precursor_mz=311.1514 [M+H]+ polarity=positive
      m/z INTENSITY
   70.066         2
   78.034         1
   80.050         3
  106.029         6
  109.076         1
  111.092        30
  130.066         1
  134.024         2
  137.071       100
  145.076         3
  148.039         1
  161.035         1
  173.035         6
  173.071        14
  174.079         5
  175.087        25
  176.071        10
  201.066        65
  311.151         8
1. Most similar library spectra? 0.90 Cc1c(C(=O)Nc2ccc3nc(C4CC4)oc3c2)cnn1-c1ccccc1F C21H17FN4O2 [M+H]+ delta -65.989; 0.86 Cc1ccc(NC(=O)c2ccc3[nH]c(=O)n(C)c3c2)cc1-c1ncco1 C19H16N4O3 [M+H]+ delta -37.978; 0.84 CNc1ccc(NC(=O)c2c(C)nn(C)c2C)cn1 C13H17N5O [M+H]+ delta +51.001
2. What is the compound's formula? C17H18N4O2
3. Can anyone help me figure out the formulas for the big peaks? 201.066 C11H9N2O2+, 175.087 C10H11N2O+, 173.071 C10H9N2O+, 137.071 C7H9N2O+, 111.092 C6H11N2+
4. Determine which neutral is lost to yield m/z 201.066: C6H10N2
5. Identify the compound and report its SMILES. Cc1nn(C)c(C)c1C(=O)Nc1ccc2nc(C3CC3)oc2c1
6. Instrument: Bruker timsTOF Pro 2
7. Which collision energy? 40 eV
